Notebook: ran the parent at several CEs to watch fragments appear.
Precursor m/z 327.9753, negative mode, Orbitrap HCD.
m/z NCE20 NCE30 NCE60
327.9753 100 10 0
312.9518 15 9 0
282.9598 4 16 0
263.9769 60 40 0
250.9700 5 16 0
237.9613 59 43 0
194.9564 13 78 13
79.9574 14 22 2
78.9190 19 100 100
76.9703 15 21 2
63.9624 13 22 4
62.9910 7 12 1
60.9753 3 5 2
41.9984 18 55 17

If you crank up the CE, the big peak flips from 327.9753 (C11H11BrN3O2S-) to 78.9190 (Br-).
So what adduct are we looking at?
[M-H]-
Product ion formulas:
312.9518 C10H8BrN3O2S-, 263.9769 C10H7BrN3O-, 237.9613 C8H5BrN3O-, 194.9564 C7H4BrN2-, 78.9190 Br-, 62.9910 CH3OS-, 41.9984 CNO-
Best-fit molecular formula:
C11H12BrN3O2S
What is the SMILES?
C[S+]([O-])CCNC(=O)c1ccc2c(Br)cnn2c1
